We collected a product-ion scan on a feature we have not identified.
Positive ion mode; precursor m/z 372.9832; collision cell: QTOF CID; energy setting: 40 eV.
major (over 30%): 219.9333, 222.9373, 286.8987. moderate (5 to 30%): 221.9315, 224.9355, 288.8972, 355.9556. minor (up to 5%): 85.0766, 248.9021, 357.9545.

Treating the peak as [M+H]+ leaves a neutral of 372.9832 - 1.0073 = 371.9759 Da.
Allowing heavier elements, C11H12BrF3N2O2S fits at +1.2 ppm (RDBE 5).
Proposed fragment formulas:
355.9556 C11H10BrF3NO2S+, loss of ammonia (H3N)
286.8987 C7H3BrF3O2S+, loss of C4H10N2
248.9021 C7H3BrFO2S+, loss of C4H10F2N2
222.9373 C7H3BrF3+, loss of C4H10N2O2S
Solution: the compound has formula C11H12BrF3N2O2S and SMILES NC1CCN(S(=O)(=O)c2ccc(Br)cc2C(F)(F)F)C1.
